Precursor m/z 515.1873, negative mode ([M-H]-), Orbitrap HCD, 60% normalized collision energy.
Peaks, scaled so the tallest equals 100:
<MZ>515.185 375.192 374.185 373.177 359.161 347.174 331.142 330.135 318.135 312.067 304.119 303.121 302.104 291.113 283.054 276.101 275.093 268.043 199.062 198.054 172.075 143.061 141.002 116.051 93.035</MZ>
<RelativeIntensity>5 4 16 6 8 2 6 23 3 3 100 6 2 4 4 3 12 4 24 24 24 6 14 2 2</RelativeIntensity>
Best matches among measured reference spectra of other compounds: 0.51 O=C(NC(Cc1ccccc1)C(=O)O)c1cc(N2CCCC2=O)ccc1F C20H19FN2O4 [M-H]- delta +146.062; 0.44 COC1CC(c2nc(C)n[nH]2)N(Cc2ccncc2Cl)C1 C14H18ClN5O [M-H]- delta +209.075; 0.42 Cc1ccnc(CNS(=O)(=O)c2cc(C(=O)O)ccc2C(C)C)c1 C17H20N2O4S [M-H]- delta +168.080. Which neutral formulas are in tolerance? C27H28N6O3S (+0.4 ppm), C20H34ClN8O2PS (-1.1 ppm), C28H30F2O7 (-2.7 ppm); 206 CHNOPSFCl formulas within 5 ppm. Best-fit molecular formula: C27H28N6O3S. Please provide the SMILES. c1c(NC(=O)c2ccc(N3CCN(C)CC3)cc2)n[nH]c1-c1cccc(NS(=O)(=O)c2ccccc2)c1. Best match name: bpr1j-097.
